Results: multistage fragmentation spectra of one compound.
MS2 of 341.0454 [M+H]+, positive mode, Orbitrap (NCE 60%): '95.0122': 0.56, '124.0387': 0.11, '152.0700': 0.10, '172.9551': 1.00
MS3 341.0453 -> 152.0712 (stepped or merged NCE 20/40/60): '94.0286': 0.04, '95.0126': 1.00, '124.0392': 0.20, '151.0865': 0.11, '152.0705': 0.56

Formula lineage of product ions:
C15H15Cl2N2O3+ -(C7H5Cl2NO)-> C8H10NO2+
Elemental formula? C15H14Cl2N2O3. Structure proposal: Clc1ccc(Cl)cc1C(=O)NCCCNC(=O)c1ccco1.
